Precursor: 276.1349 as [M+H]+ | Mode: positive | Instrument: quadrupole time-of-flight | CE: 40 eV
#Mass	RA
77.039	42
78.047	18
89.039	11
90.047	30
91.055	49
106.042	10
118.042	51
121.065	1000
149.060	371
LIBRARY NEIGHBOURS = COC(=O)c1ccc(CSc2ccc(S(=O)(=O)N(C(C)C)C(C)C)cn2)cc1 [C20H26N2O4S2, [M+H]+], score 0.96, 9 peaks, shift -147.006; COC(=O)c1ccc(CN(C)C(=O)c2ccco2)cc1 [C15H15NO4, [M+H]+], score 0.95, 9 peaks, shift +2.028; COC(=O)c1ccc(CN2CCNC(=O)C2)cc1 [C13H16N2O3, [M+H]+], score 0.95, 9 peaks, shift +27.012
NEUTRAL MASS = 275.1270
FORMULA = C14H17N3O3
PRECURSOR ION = C14H18N3O3+
DIAGNOSTIC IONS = 91.055 = benzyl/tropylium, 77.039 = phenyl
SMILES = COC(=O)c1ccc(CNc2nnc(C(C)C)o2)cc1
